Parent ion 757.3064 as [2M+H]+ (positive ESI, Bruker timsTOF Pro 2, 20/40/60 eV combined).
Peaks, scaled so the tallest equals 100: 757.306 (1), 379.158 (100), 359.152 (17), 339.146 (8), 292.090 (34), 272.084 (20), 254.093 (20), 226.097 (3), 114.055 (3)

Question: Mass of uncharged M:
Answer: 378.1503
Question: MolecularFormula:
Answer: C18H20F2N4O3
Question: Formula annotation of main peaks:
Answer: 379.158 C18H21F2N4O3+, 292.090 C14H12F2N3O2+, 254.093 C14H12N3O2+, 226.097 C13H12N3O+, 114.055 C5H8NO2+
Question: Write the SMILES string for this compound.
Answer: Cc1ccc(NC(=O)c2cn(C)nc2C(F)F)cc1C(=O)N1CCOCC1
